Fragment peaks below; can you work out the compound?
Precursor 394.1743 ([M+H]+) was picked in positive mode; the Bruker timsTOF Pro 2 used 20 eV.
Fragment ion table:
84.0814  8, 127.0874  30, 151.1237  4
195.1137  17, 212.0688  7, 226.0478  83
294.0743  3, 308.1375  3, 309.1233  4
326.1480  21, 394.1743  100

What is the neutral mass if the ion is [M+H]+? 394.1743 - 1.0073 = 393.1670 Da.
Of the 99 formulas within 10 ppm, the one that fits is C20H22F3N3O2 (+1.6 ppm, RDBE 10).
How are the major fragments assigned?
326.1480 C16H19F3N3O+, loss of C4H4O
226.0478 C11H7F3NO+, loss of C9H16N2O
195.1137 C10H15N2O2+, loss of C10H8F3N
127.0874 C6H11N2O+, loss of C14H12F3NO
84.0814 C5H10N+, loss of C15H13F3N2O2; tetrahydropyridinium (piperidine type)
It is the C20H22F3N3O2 compound drawn as Cn1c(C(=O)N2CCC(NC(=O)C3CC3)CC2)cc2cc(C(F)(F)F)ccc21.
